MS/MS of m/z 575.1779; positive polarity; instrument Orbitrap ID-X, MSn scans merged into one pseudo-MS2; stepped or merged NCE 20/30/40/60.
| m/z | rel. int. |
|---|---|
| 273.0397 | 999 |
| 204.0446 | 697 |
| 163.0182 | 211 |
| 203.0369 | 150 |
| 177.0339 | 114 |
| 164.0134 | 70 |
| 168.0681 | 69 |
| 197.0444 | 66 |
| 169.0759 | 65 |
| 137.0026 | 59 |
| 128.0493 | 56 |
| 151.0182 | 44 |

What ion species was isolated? [M+H]+. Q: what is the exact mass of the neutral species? 574.1707. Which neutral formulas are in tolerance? C27H26ClF3N6O3 (-0.1 ppm), C25H35Cl2F3O7 (-1.0 ppm), C32H37Cl2FS2 (+1.5 ppm), C18H31ClF3N10O2PS (-4.2 ppm), C27H35Cl2F2N2O3P (-4.2 ppm); 382 CHNOPSFCl formulas within 5 ppm. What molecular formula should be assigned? C27H26ClF3N6O3. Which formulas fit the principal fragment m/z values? 273.0397 C12H9ClF3N2+, 203.0369 C11H8ClN2+, 169.0759 C11H9N2+, 128.0493 C9H6N+. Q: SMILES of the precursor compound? CCOC(=O)C(N)Cc1ccc(-c2cc(OC(c3ccc(Cl)cc3-n3ccc(C)n3)C(F)(F)F)nc(N)n2)cc1. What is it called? Telotristat ethyl.
